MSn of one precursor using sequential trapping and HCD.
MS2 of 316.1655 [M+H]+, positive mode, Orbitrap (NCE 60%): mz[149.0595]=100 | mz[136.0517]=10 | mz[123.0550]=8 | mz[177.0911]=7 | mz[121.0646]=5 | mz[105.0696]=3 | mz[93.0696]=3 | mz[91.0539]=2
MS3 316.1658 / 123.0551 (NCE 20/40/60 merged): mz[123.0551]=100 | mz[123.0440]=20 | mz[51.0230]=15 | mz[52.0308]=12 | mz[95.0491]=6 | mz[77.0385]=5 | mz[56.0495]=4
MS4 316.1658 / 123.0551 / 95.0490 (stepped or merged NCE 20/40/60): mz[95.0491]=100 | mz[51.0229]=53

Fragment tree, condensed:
C17H22N3O3+, minus C11H15NO2 gives C6H7N2O+, minus N2 gives C6H7O+
Formula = C17H21N3O3
Smiles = CCC(NC(=O)c1cnn(C)c1C)c1ccc2c(c1)OCCO2
